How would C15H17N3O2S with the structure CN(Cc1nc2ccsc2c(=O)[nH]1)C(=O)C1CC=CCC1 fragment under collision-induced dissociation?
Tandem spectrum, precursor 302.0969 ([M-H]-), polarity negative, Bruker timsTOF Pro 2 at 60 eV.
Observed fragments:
81.976[45]
107.992[36]
121.993[10] = C5H2N2S-
149.989[16] = C6H2N2OS-
150.997[38] = C6H3N2OS-
164.005[100] = C7H4N2OS-
178.008[25] = C7H4N3OS-
194.040[37] = C8H8N3OS-
Ion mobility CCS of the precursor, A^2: 171.4
